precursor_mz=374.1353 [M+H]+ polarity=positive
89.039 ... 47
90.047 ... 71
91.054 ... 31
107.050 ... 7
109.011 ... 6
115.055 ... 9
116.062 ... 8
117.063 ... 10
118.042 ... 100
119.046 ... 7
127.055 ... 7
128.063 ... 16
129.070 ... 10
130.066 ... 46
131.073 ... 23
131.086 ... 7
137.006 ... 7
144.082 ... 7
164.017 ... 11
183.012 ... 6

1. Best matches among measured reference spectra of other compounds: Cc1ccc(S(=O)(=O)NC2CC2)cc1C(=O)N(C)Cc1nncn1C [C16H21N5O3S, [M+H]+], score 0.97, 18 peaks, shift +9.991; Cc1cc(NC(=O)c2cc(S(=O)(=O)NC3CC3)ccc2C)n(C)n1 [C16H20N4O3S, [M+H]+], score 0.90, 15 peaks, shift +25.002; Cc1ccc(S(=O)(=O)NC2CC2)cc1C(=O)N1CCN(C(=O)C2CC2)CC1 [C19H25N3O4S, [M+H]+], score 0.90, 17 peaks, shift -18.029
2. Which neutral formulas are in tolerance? C16H21F2N3O3S (+2.3 ppm), C14H25ClFNO7 (-6.3 ppm), C17H22F2NO4P (+6.9 ppm); 101 CHNOPSFCl formulas within 10 ppm
3. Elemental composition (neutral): C16H21F2N3O3S
4. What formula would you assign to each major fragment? 183.012 C8H7O3S+, 164.017 C8H6NOS+, 130.066 C6H9FNO+, 109.011 C6H5S+, 91.054 C7H7+
5. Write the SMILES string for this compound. C1CC1NS(=O)(=O)c1ccc(C)c(C(=O)N2CCNCC2C(F)F)c1
6. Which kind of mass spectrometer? Bruker timsTOF Pro 2
7. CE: 60 eV
8. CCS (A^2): 192.0
